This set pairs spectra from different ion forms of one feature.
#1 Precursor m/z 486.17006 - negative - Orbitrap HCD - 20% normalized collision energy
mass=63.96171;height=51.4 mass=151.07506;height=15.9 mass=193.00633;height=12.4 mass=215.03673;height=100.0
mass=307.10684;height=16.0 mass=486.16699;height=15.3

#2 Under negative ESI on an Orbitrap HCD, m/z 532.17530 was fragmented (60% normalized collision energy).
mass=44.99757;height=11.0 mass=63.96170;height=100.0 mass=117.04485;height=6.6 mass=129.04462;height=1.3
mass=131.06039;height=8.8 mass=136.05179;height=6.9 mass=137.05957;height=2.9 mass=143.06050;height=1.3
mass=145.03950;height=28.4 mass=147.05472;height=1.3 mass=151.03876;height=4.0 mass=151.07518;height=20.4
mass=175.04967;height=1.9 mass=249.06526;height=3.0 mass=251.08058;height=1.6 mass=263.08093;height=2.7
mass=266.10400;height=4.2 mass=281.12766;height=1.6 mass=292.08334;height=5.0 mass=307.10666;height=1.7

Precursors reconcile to 487.1773 from 486.17006 as [M-H]-, 487.1771 from 532.17530 as [M+HCOO]-.
1. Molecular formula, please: C24H29N3O6S
2. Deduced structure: C(c1cc(OC)cc(OC)c1)S(=O)(=O)c1nc2ccccc2n1CC(=O)N1CC(C)OC(C)C1
